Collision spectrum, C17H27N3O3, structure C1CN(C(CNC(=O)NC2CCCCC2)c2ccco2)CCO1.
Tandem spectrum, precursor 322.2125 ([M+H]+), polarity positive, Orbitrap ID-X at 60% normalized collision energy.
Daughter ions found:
(44.0131,8) / (55.0542,5) / (67.0542,53) / (82.0651,55) / (83.0491,11) / (83.0855,6) / (110.0601,100) / (141.0695,8)
